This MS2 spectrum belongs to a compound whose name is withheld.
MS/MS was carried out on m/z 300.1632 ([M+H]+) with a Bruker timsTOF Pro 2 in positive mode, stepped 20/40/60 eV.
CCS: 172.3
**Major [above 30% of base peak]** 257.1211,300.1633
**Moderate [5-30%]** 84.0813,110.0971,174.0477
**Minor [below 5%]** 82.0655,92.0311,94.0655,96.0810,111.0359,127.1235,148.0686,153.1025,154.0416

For [M+H]+ the neutral molecule weighs 300.1632 - 1.0073 = 299.1559.
Formula: C13H19F2N5O, +0.5 ppm, RDBE 6 (one of 21 candidates at 10 ppm).
Fragments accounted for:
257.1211 C11H15F2N4O+, loss of C2H5N
174.0477 C6H6F2N3O+, loss of C7H14N2
110.0971 C7H12N+, loss of C6H8F2N4O
84.0813 C5H10N+, loss of C8H10F2N4O
Substructure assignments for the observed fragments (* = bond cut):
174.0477 *C(=O)Nc1cnn(CC(F)F)c1
110.0971 *CC1=CCN(C)CC1
84.0813 *C1=CCN(*)CC1
Identity: 3-[1-(2,2-difluoroethyl)-1H-pyrazol-4-yl]-1-[(1-methyl-1,2,3,6-tetrahydropyridin-4-yl)methyl]urea, C13H19F2N5O, structure CN1CC=C(CNC(=O)Nc2cnn(CC(F)F)c2)CC1.
